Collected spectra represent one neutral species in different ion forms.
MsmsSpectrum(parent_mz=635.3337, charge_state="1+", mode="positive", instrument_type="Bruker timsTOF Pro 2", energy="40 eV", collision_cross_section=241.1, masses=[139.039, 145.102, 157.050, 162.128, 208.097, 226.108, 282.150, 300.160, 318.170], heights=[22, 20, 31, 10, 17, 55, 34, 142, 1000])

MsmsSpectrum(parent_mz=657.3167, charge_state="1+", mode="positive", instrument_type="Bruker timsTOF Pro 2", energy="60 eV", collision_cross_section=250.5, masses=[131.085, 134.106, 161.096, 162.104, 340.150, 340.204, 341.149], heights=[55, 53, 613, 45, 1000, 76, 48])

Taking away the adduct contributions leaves 317.1632 from 635.3337 as [2M+H]+, 317.1637 from 657.3167 as [2M+Na]+.
FORMULA: C18H23NO4
FRAGMENTS: from the [2M+Na]+ precursor, 340.150 C18H23NNaO4+, 131.085 C10H11+
SMILES: Cc1ccccc1C1CCCN1C(=O)C1=CC(O)C(O)C(O)C1
